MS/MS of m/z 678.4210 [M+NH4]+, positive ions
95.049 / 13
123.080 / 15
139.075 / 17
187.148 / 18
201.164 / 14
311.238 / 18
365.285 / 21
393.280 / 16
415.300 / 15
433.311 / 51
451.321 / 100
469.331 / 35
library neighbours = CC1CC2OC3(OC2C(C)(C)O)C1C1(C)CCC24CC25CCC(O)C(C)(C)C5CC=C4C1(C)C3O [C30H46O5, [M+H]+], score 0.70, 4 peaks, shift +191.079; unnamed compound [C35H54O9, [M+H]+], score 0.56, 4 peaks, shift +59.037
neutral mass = 660.3873
formula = C37H56O10
fragments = 469.331 C30H45O4+; 451.321 C30H43O3+; 433.311 C30H41O2+; 365.285 C26H37O+; 311.238 C22H31O+
class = Cycloartanols and derivatives
np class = Terpenoids > Triterpenoids > Cycloartane triterpenoids
groups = ester; alcohol; glycoside; epoxide; steroid-type tetracycle
smiles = CC(=O)OC1CC23CC24CCC(OC2OCC(O)C(O)C2O)C(C)(C)C4CCC3C2(C)CC3OC4(CC(C)C3C12C)OCC1(C)OC14
main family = Ranunculaceae
instrument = Orbitrap ID-X
collision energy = 20% (normalized)
